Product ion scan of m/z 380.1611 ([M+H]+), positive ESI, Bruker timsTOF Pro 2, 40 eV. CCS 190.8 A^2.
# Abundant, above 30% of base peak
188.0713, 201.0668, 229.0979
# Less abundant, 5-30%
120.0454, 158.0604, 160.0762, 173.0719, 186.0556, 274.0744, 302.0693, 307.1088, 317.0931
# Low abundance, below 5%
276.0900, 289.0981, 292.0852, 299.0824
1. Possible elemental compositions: C21H21N3O4 (+1.6 ppm), C16H21F4N3O3 (+5.1 ppm), C14H18FN9O3 (+5.7 ppm), C26H21NO2 (-9.0 ppm); 95 CHNOPSFCl formulas within 10 ppm
2. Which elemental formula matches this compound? C21H21N3O4
3. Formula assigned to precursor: C21H22N3O4+
4. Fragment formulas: 229.0979 C13H13N2O2+; 201.0668 C11H9N2O2+; 188.0713 C11H10NO2+
5. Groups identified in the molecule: amide, lactam, methoxy, benzene ring
6. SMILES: CCN1C(=O)c2ccccc2N2C(=O)CCC12C(=O)Nc1cccc(OC)c1
7. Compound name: 4-ethyl-N-(3-methoxyphenyl)-1,5-dioxo-1H,2H,3H,3aH,4H,5H-pyrrolo[1,2-a]quinazoline-3a-carboxamide
